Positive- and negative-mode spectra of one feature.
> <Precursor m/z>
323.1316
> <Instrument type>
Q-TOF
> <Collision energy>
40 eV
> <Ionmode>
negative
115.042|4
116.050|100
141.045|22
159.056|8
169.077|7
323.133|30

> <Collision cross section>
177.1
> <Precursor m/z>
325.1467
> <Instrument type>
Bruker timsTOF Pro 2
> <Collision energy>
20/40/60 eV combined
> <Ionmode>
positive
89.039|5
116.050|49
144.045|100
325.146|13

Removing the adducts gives 324.1389 from 323.1316 as [M-H]-; 324.1394 from 325.1467 as [M+H]+.
formula: C18H17FN4O
fragments: from the [M+H]+ precursor, 144.045 C9H6NO+; 116.050 C8H6N+
smiles: C(=O)(NC1CCN(c2ncccc2F)C1)c1ccc2[nH]ccc2c1
